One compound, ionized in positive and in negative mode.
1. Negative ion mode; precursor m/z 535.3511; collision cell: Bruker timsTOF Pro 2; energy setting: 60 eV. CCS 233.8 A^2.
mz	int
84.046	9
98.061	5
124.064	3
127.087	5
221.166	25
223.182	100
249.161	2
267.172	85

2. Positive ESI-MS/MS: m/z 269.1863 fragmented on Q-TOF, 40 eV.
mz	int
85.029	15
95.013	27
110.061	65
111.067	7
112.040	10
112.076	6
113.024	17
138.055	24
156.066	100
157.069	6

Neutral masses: 268.1792 from 535.3511 as [2M-H]-, 268.1790 from 269.1863 as [M+H]+.
- Assigned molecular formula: C14H24N2O3
- Identify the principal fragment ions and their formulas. from the [M+H]+ precursor, 156.066 C7H10NO3+; 138.055 C7H8NO2+; 113.024 C5H5O3+; 110.061 C6H8NO+; 95.013 C5H3O2+
- Can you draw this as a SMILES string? O=C(O)C1CC1C(=O)NCCNC1CCCCCC1
